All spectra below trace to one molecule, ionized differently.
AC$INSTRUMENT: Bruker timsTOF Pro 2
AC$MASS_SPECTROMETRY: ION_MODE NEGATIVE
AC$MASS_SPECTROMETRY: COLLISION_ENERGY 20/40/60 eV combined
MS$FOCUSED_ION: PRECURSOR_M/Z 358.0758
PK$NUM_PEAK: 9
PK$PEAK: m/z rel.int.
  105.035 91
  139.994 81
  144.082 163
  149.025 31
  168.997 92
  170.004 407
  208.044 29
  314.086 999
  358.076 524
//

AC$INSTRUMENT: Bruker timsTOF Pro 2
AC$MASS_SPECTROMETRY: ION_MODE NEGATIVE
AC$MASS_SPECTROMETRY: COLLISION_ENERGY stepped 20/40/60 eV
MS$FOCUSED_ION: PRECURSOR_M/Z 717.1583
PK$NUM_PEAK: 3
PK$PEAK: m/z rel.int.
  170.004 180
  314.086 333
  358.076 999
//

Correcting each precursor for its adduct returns 359.0831 from 358.0758 as [M-H]-; 359.0828 from 717.1583 as [2M-H]-.
Which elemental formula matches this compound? C18H17NO5S. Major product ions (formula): from the [2M-H]- precursor, 358.076 C18H16NO5S-, 314.086 C17H16NO3S-, 170.004 C7H6O3S-. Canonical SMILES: c1(C(=O)O)ccc(S(=O)(=O)N2CC3(CC3)c3ccccc32)c(OC)c1.
